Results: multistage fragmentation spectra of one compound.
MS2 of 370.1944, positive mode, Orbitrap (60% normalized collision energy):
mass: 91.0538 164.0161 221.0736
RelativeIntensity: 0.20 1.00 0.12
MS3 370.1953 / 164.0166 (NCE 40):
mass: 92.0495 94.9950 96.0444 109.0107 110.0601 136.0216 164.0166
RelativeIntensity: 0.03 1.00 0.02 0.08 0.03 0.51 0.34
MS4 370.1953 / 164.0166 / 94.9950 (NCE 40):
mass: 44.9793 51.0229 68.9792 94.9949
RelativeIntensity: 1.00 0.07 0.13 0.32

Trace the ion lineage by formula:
C21H28N3OS+, minus C13H22N2 gives C8H6NOS+
Adduct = [M+H]+
Formula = C21H27N3OS
Smiles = CC(C)N(CCCNC(=O)c1cc2sccc2n1C)Cc1ccccc1
